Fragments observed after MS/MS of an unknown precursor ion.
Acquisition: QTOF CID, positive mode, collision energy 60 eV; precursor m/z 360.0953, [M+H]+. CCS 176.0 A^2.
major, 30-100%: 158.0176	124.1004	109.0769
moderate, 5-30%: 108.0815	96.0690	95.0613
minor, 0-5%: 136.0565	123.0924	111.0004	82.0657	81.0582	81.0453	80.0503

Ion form [M+H]+; neutral M computed as 360.0953 - 1.0073 = 359.0880.
formula_candidates=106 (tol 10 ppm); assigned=C15H19ClFN3O2S; error=+2.7 ppm; rdbe=7
Assigned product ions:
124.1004 C7H12N2+, loss of C8H8ClFNO2S
96.0690 C5H8N2+, loss of C10H12ClFNO2S
Bond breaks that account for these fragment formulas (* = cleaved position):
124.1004 *c1c(C)nn(CC)c1C
96.0690 *c1c(C)nn(*)c1C
Top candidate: N-(4-chloro-2-fluorophenyl)-N,1-diethyl-3,5-dimethyl-1H-pyrazole-4-sulfonamide, C15H19ClFN3O2S, SMILES CCn1nc(C)c(S(=O)(=O)N(CC)c2ccc(Cl)cc2F)c1C
